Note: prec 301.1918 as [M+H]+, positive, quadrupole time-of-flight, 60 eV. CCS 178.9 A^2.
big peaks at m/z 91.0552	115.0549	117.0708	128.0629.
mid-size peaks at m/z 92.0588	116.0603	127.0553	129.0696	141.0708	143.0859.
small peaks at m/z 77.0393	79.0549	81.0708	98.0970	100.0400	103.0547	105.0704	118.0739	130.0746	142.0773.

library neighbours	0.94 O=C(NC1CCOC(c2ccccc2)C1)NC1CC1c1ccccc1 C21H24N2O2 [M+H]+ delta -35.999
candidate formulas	C18H24N2O2 (+2.5 ppm), C16H29O3P (-3.0 ppm), C8H22F2N8O2 (+3.8 ppm), C13H24F4N2O (+6.8 ppm), C15H28N2O2S (-8.7 ppm); 17 CHNOPSFCl formulas within 10 ppm
formula	C18H24N2O2
smiles	CNC(=O)CC(=O)N1CCCCCC1C=Cc1ccccc1
